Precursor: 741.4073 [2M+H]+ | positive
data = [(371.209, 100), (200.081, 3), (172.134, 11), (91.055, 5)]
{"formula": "C20H26N4O3", "diagnostic_ions": "91.055 = benzyl/tropylium", "smiles": "CC1CN(C(=O)Nc2cnn(Cc3ccccc3)c2)CC2(CCOCC2)O1", "instrument": "Bruker timsTOF Pro 2", "collision_energy": "stepped 20/40/60 eV", "ccs": "281.5"}
